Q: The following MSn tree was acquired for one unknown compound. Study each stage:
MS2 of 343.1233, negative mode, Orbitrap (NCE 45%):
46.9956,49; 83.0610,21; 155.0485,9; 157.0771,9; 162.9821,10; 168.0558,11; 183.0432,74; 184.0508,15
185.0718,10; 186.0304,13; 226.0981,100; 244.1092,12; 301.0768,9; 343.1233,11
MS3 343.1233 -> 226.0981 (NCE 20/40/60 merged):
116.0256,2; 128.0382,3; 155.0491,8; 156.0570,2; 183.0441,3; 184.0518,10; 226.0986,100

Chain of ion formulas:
C17H19N4O2S- -(C4H7NOS)-> C13H12N3O-
- In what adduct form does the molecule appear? [M-H]-
- What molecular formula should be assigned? C17H20N4O2S
- SMILES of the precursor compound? O=C(NCCSC)c1cc(-c2ccco2)nc2c1cnn2C(C)C
